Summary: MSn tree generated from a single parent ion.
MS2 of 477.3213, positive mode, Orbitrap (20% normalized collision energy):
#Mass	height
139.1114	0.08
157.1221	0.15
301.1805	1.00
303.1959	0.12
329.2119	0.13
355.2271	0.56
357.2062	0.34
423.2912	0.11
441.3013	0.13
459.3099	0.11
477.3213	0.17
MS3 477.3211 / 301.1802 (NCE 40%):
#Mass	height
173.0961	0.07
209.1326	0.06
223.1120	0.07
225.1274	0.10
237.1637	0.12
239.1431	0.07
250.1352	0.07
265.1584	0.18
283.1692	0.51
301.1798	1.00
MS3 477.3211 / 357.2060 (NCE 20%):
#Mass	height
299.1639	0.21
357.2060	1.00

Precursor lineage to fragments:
C28H45O6+, minus C9H20O3 gives C19H25O3+
C28H45O6+, minus C6H16O2 gives C22H29O4+
Ion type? [M+H-H2O]+. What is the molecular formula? C28H46O7. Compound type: Bile acids, alcohols and derivatives. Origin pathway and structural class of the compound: Terpenoids; Steroids. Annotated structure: C1CC2(C)C(C(C)(O)C(O)CC(C)(O)C(C)C)CCC2(O)C2=CC(=O)C3CC(O)C(O)CC3(C)C12. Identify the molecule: Panuosterone.
